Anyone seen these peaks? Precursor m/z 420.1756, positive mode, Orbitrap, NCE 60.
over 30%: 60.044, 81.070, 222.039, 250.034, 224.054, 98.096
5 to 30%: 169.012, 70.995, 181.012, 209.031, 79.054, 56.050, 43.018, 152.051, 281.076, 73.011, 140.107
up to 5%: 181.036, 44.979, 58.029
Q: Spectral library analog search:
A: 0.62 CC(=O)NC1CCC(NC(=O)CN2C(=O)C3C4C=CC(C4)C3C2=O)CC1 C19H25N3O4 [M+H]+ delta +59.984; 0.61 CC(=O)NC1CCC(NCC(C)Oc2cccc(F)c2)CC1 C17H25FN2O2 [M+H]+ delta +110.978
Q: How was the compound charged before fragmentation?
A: [M+H]+
Q: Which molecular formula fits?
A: C21H26FN3O3S
Q: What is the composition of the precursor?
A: C21H27FN3O3S+
Q: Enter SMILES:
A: COc1ccc(-c2nc(C)c(C(=O)N(C)C3CCC(NC(C)=O)CC3)s2)c(F)c1
